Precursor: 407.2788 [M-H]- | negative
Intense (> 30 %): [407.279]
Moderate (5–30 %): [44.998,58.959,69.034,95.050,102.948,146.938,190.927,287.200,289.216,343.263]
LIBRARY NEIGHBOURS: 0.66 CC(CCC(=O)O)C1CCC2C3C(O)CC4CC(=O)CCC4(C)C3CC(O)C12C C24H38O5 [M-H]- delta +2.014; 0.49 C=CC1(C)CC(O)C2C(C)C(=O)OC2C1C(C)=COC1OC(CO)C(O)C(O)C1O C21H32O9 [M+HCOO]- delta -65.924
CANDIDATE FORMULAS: C22H42F2O2S (-3.1 ppm), C18H38F2N6S (+3.4 ppm), C24H40O5 (-3.7 ppm); 13 CHNOPSFCl formulas within 5 ppm
FORMULA: C24H40O5
PRECURSOR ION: C24H39O5-
FRAGMENTS: 343.263 C23H35O2-, 289.216 C19H29O2-, 95.050 C6H7O-
CLASS: Steroids and steroid derivatives / Bile acids, alcohols and derivatives
NP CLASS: Terpenoids > Steroids > Cholane steroids
GROUPS: carboxylic acid, alcohol, steroid-type tetracycle
NAME: cholic acid
SMILES: CC(CCC(=O)O)C1CCC2C3C(O)CC4CC(O)CCC4(C)C3CC(O)C12C
REPORTED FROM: Homo sapiens, Caenorhabditis elegans
INSTRUMENT: Orbitrap ID-X, MSn scans merged into one pseudo-MS2
COLLISION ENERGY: merged NCE 20/40/60
